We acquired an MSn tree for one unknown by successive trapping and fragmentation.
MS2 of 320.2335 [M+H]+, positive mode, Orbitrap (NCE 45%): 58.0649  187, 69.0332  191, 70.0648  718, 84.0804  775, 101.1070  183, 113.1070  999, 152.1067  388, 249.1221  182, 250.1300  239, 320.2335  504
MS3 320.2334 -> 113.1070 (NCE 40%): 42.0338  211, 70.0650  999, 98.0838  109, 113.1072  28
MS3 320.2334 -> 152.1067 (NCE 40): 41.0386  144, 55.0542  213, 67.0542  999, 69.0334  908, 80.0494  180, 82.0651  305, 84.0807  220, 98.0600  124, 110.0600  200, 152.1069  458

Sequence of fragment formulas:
C18H30N3O2+ -(C12H17NO2)-> C6H13N2+
C18H30N3O2+ -(C9H16N2O)-> C9H14NO+
FORMULA	C18H29N3O2
SMILES	CN1CCN(CC#CCOC2CCN(C(=O)C3CC3)CC2)CC1
